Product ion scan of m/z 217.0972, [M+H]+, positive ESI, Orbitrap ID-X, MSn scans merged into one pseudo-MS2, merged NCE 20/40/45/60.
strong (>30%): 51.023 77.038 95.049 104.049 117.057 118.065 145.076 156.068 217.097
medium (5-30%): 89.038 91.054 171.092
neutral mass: 216.0899
candidate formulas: C12H12N2O2 (+0.2 ppm), C7H15F3N2S (-4.1 ppm), C7H13ClN6 (+4.2 ppm); 4 CHNOPSFCl formulas within 5 ppm
formula: C12H12N2O2
fragments: 171.092 C11H11N2+, 156.068 C10H8N2+, 145.076 C9H9N2+, 77.038 C6H5+
diagnostic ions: 77.038 = phenyl
groups: carboxylic acid; benzene ring; imidazole
smiles: c1(-c2nccn2C(C)C(=O)O)ccccc1
